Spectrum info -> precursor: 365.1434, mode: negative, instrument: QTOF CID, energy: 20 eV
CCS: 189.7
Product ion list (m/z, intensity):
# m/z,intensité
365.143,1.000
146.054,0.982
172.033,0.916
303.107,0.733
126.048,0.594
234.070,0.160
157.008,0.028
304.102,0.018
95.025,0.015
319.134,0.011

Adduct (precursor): [M-H]-
Which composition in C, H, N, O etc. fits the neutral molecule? C17H20F2N4O3
What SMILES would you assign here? Cn1cc(NC(=O)NCC2(c3ccccc3)COCCO2)c(C(F)F)n1
